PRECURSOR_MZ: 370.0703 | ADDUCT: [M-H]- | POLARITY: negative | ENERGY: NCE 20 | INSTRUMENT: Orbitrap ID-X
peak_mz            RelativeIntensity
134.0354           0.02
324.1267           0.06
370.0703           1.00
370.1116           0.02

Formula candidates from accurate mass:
C15H15F6NOS (-0.7 ppm), C17H14ClN5O3 (-2.5 ppm), C11H22F4NO2PS2 (+2.7 ppm); 71 CHNOPSFCl formulas within 5 ppm
Which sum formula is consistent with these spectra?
C17H14ClN5O3
Structure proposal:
c1cc2[nH]c(=O)[nH]c2nc1C(=O)NC1CCN(c2cccc(Cl)c2)C1=O
